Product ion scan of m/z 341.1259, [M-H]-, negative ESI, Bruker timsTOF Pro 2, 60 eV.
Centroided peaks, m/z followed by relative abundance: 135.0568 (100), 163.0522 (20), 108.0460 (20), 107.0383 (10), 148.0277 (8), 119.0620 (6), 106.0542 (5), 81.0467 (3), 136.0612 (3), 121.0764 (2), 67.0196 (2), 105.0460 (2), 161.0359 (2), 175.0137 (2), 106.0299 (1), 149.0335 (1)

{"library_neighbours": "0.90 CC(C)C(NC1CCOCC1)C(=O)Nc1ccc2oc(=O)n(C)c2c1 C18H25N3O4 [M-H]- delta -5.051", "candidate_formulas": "C14H27FO4S2 (-0.9 ppm), C17H18N4O4 (+1.1 ppm), C17H18F4N2O (-6.9 ppm); 66 CHNOPSFCl formulas within 10 ppm", "formula": "C17H18N4O4", "groups": "amide, benzene ring, pyrazole", "smiles": "Cn1nccc1C1OCCC1C(=O)Nc1ccc2oc(=O)n(C)c2c1", "name": "(2R,3R)-2-(1-methyl-1H-pyrazol-5-yl)-N-(3-methyl-2-oxo-2,3-dihydro-1,3-benzoxazol-5-yl)oxolane-3-carboxamide"}
